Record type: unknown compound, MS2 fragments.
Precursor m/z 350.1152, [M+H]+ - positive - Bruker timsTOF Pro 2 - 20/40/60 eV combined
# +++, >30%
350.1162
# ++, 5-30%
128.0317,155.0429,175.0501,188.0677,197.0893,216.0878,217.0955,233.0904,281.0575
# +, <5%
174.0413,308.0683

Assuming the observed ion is [M+H]+, M is 350.1152 - 1.0073 = 349.1079 Da.
Neutral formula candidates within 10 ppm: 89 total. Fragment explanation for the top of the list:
C15H22F2NO2PS +0.7 ppm, 100%
C14H18F3N3O2S +2.1 ppm, 100%
C12H15N9O2S +2.8 ppm, 100%
Explained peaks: C14H18F3N3O2S ties C12H15N9O2S. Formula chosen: C14H18F3N3O2S (+2.1 ppm, RDBE 6).
Breaking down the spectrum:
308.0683 C11H13F3N3O2S+, loss of C3H6
281.0575 C10H12F3N2O2S+, loss of C4H7N
217.0955 C10H12F3N2+, loss of C4H7NO2S
Each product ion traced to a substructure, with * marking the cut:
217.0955 *c1cnc(N2CCCC2)c(C(F)(F)F)c1
The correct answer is 2-(pyrrolidin-1-yl)-5-(pyrrolidine-1-sulfonyl)-3-(trifluoromethyl)pyridine, C14H18F3N3O2S, SMILES O=S(=O)(c1cnc(N2CCCC2)c(C(F)(F)F)c1)N1CCCC1.
